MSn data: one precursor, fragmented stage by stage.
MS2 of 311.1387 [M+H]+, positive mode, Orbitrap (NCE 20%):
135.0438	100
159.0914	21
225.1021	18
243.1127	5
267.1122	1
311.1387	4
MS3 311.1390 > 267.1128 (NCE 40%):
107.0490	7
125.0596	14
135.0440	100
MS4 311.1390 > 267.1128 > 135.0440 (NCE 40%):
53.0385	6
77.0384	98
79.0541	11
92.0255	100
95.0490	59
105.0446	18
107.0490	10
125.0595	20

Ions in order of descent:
C18H19N2O3+ -(C2H4O)-> C16H15N2O2+ -(C8H8N2)-> C8H7O2+
Neutral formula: C18H18N2O3
Translate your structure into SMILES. COc1cccc(C(=O)N2c3ccccc3NC(=O)CC2C)c1
